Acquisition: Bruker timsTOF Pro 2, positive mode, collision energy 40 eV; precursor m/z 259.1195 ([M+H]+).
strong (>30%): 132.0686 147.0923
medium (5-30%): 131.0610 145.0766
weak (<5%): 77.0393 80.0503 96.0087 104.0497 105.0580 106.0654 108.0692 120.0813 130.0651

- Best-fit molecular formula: C13H14N4O2
- Can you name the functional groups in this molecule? amide; pyrimidine
- SMILES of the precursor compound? Cc1ccnc(C(NC(=O)c2ccon2)C2CC2)n1
- What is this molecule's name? N-[cyclopropyl(4-methylpyrimidin-2-yl)methyl]-1,2-oxazole-3-carboxamide
